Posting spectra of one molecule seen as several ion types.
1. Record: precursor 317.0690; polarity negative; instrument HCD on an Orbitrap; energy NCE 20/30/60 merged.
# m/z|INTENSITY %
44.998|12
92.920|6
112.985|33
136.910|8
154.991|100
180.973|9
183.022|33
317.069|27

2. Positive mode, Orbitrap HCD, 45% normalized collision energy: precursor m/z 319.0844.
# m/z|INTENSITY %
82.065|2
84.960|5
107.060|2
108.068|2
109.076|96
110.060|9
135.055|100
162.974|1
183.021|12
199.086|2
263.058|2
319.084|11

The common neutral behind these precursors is 318.0763 from 317.0690 as [M-H]-, 318.0771 from 319.0844 as [M+H]+.
- State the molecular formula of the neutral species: C16H15ClN2O3
- Product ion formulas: from the [M+H]+ precursor, 183.021 C9H8ClO2+; 135.055 C7H7N2O+; 109.076 C6H9N2+
- Elucidated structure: O1CCOc2c(Cl)cc(CC(=O)Nc3cnccc3C)cc21
